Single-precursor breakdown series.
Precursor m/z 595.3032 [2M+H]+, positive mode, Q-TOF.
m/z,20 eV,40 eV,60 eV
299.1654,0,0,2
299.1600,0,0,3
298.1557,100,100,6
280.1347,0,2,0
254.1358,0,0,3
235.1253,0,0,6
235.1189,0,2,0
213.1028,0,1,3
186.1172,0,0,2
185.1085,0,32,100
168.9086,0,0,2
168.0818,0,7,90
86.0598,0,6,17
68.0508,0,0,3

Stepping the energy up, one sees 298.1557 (C17H20N3O2+) lose its lead to 185.1085 (C12H13N2+).
Q: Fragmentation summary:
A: 298.1557 C17H20N3O2+, 185.1085 C12H13N2+, 168.0818 C12H10N+, 86.0598 C4H8NO+
Q: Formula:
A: C17H19N3O2
Q: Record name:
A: (2R,4R)-4-hydroxy-N-{[3-(pyridin-2-yl)phenyl]methyl}pyrrolidine-2-carboxamide
Q: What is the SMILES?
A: O=C(NCc1cccc(-c2ccccn2)c1)C1CC(O)CN1
